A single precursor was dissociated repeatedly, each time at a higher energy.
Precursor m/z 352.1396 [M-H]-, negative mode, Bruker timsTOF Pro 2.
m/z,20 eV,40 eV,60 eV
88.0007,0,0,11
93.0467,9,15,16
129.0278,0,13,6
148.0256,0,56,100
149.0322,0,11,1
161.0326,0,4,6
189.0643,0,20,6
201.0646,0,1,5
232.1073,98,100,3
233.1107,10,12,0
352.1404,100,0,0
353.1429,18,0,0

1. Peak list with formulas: 232.1073 C10H13F3N3-; 189.0643 C8H8F3N2-
2. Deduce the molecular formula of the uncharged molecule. C16H18F3N5O
3. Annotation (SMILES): CN(CC1CCc2nc(C(F)(F)F)cn2C1)C(=O)Nc1ccncc1
